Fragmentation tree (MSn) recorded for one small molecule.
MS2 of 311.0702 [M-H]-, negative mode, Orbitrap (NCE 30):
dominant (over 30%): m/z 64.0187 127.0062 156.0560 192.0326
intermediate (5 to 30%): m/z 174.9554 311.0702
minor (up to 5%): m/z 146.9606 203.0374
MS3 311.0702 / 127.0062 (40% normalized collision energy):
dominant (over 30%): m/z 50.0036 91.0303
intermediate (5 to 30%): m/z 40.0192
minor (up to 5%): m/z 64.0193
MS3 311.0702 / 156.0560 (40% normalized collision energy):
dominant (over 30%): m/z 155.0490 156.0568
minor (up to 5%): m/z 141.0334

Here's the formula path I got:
C16H12ClN4O-, minus C7H6ClNO gives C9H6N3-
What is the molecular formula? C16H13ClN4O
Compound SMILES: Cc1c(C(=O)Nc2ccccc2)cnn1-c1cccnc1Cl
